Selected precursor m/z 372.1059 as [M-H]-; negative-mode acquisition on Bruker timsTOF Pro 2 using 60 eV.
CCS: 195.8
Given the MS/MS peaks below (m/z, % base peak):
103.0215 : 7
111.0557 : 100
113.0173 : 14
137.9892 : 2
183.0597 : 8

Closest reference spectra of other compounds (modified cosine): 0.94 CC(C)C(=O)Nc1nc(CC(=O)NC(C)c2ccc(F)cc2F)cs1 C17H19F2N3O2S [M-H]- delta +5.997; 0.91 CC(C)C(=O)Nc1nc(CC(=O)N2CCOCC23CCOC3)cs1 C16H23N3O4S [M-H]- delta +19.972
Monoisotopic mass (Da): 373.1130
Which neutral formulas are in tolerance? C15H23N3O4S2 (+0.5 ppm), C18H20ClN5S (+1.0 ppm), C19H15N7S (+5.9 ppm); 106 CHNOPSFCl formulas within 10 ppm
Which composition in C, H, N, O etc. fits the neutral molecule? C15H23N3O4S2
Precursor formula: C15H22N3O4S2-
Fragment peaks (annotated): 183.0597 C8H11N2OS-, 113.0173 C4H5N2S-, 103.0215 C4H7OS-
Structure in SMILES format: CCN(C(=O)Cc1csc(NC(=O)C(C)C)n1)C1CCS(=O)(=O)C1
